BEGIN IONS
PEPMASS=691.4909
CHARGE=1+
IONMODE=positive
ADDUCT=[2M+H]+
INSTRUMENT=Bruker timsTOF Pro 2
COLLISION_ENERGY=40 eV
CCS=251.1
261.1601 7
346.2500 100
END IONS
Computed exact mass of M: 345.2416. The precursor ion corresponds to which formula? C40H63N6O4+. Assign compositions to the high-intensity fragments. 346.2500 C20H32N3O2+, 261.1601 C15H21N2O2+. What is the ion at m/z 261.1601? C15H21N2O2+. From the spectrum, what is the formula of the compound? C20H31N3O2. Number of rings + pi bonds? 7. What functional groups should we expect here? alcohol; tertiary amine; urea; benzene ring; piperidine. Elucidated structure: CC1(O)CCCN(C(=O)NCc2ccc(CN3CCCCC3)cc2)C1.
